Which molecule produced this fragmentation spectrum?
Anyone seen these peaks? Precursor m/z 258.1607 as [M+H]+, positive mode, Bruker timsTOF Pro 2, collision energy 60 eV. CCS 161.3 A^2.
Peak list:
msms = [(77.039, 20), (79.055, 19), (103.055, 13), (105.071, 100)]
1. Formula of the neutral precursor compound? C15H19N3O
2. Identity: N-[3-(1H-imidazol-1-yl)propyl]-2-(4-methylphenyl)acetamide
3. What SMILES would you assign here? C(C(=O)NCCCn1ccnc1)c1ccc(C)cc1
